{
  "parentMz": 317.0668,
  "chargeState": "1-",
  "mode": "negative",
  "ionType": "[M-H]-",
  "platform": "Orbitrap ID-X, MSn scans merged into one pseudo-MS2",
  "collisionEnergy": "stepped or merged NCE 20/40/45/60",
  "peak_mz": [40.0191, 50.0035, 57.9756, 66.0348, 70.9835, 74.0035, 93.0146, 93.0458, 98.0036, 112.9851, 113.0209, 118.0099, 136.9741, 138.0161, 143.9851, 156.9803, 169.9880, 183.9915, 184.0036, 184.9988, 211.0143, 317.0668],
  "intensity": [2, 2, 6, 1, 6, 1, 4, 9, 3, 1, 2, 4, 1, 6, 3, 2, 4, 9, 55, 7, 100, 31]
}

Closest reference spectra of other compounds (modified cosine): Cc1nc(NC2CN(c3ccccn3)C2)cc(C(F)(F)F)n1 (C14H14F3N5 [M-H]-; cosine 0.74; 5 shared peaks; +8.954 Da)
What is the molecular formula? C15H12F2N4S
Structure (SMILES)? Fc1cc(F)c2nc(NC3CN(c4ccccn4)C3)sc2c1
